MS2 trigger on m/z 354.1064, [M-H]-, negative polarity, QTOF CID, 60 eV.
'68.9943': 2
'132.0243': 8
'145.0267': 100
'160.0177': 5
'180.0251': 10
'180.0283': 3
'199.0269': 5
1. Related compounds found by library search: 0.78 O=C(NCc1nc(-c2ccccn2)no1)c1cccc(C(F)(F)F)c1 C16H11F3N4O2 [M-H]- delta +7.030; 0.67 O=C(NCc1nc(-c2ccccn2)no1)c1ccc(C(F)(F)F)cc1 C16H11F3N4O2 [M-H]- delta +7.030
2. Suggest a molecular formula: C16H16F3N3O3
3. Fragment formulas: 145.0267 C7H4F3-
4. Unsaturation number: 9
5. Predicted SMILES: c1(-n2cc(O)c(C(=O)NCC3CCOC3)n2)ccccc1C(F)(F)F
